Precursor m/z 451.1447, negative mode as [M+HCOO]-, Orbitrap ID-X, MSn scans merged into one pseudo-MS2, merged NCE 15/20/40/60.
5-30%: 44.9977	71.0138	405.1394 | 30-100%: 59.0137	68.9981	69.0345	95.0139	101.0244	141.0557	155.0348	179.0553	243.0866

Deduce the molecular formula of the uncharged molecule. C17H26O11. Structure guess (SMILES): COC(=O)C1=COC(OC2OC(CO)C(O)C(O)C2O)C2C(C)OC(O)CC12. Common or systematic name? Morroniside. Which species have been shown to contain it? Lonicera tatarica, Lonicera japonica, Cornus officinalis and 5 more.
